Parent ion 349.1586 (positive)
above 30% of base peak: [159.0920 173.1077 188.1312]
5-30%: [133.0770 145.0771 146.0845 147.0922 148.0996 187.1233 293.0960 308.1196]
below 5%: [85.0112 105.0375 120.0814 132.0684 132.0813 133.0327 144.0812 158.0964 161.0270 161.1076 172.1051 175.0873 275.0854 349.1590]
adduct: [M+H]+
neutral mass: 348.1508
formula: C18H24N2O3S
precursor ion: C18H25N2O3S+
fragments: 188.1312 C12H16N2+; 187.1233 C12H15N2+; 173.1077 C11H13N2+; 159.0920 C10H11N2+; 147.0922 C9H11N2+
smiles: Cc1cccc2c1N(C1CC1)CCN2C(=O)C1CCCCS1(=O)=O
instrument: Bruker timsTOF Pro 2
collision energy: 40 eV
ccs: 176.8
